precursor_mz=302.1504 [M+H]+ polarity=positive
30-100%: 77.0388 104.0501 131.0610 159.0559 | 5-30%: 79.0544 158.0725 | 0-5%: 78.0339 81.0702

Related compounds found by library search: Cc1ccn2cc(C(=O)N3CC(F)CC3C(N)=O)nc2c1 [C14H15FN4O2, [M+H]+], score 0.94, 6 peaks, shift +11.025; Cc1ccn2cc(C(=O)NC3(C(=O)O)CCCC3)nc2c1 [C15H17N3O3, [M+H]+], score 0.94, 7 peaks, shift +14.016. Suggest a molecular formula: C16H19N3O3. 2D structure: Cc1ccn2cc(C(=O)NC3(C(=O)O)CCCCC3)nc2c1. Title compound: 1-{7-methylimidazo[1,2-a]pyridine-2-amido}cyclohexane-1-carboxylic acid. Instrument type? Bruker timsTOF Pro 2. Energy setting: 60 eV. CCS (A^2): 175.8.
